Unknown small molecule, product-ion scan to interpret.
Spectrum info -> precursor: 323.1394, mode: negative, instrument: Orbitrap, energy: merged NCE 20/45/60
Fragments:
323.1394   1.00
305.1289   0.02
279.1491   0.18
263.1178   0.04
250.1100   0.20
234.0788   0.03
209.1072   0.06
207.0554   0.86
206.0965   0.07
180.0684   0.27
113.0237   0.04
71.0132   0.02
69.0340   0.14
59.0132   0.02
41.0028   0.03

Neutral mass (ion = [M-H]-): 323.1394 + 1.0073 = 324.1467 Da.
Exam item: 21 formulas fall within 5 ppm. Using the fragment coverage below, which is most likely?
C9H18F2N8O3 -1.0 ppm, 84%
C19H20N2O3 -2.2 ppm, 99%
C12H17FN8O2 +2.5 ppm, 87%
Final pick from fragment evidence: C19H20N2O3, at -2.2 ppm, RDBE 11.
Fragment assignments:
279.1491 C18H19N2O-, loss of carbon dioxide (CO2)
250.1100 C16H14N2O-, loss of C3H5O2
209.1072 C14H13N2-, loss of C5H6O3
207.0554 C13H7N2O-, loss of C6H12O2
180.0684 C12H8N2-, loss of C7H11O3
113.0237 C5H5O3-, loss of C14H14N2
69.0340 C4H5O-, loss of C15H14N2O2
Structural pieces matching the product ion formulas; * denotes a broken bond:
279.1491 *CCCC(=O)Nc1ccc2c(c1)c1ccccc1n2CC
250.1100 *CC(=O)Nc1ccc2c(c1)c1ccccc1n2CC
209.1072 *Nc1ccc2c(c1)c1ccccc1n2CC
207.0554 *C(=O)Nc1ccc2c(c1)c1ccccc1n2*
Hit: 5-[(9-ethyl-9H-carbazol-3-yl)amino]-5-oxopentanoic acid, C19H20N2O3, CCn1c2ccccc2c2cc(NC(=O)CCCC(=O)O)ccc21
